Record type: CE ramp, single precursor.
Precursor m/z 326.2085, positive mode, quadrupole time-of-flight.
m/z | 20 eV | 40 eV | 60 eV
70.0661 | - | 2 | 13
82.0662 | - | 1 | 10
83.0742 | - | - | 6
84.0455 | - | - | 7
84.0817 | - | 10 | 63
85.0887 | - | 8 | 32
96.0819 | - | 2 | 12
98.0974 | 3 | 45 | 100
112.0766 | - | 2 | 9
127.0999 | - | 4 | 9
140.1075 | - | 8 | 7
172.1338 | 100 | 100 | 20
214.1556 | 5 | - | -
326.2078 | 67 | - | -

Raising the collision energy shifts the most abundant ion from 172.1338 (C9H18NO2+) to 98.0974 (C6H12N+).
adduct	[M+H]+
formula	C16H27N3O4
smiles	COCC1CN(Cc2noc(C3CCOCC3)n2)CC(C)(C)O1
